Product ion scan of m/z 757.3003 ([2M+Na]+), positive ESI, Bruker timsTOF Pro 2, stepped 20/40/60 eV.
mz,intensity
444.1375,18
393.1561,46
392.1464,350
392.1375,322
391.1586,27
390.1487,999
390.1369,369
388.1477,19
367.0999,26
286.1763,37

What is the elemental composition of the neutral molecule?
C19H26ClNO4
Report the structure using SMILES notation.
C1CC(O)(CN(C)C(=O)c2cc(Cl)ccc2OC2CCCC2)CCO1
Known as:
5-chloro-2-(cyclopentyloxy)-N-[(4-hydroxyoxan-4-yl)methyl]-N-methylbenzamide
